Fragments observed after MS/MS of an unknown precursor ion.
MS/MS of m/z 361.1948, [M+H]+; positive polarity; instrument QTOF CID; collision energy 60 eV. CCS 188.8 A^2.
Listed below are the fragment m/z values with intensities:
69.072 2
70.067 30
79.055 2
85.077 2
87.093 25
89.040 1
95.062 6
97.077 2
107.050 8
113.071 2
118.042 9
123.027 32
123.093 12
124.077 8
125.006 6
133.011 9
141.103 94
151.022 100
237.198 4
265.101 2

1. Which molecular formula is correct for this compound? C20H28N2O2S
2. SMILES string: C1CC(NC(=O)C2CSc3ccccc3O2)CN1C1CCCCCC1
3. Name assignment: N-(1-cycloheptylpyrrolidin-3-yl)-2,3-dihydro-1,4-benzoxathiine-2-carboxamide
